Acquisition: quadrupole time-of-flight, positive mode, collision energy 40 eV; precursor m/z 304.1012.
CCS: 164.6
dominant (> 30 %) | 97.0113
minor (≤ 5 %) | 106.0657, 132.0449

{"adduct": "[M+H]+", "formula": "C16H17NO3S", "rdbe": "9", "smiles": "CCC(C(=O)O)C(=O)N(Cc1ccsc1)c1ccccc1"}
